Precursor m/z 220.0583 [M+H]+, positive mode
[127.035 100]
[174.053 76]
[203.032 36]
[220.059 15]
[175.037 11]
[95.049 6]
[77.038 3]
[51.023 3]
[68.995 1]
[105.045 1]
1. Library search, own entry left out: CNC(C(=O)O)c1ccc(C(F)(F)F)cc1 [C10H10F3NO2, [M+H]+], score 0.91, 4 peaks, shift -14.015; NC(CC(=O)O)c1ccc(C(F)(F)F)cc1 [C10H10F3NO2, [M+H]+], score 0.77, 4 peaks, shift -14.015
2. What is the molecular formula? C9H8F3NO2
3. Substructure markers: 77.038 = phenyl
4. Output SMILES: NC(C(=O)O)c1ccc(C(F)(F)F)cc1
5. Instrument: Orbitrap ID-X, MSn scans merged into one pseudo-MS2
6. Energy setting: merged NCE 15/20/40/60
